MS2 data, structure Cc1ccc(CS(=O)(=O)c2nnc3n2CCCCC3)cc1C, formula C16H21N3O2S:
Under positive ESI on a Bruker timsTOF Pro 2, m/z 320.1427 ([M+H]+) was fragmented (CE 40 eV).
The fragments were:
119.086 100
256.182 37
150.104 34
201.127 15
138.103 11
91.055 8
96.057 7
214.135 6
96.081 3
117.071 3
108.056 2
122.072 2
CCS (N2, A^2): 170.2
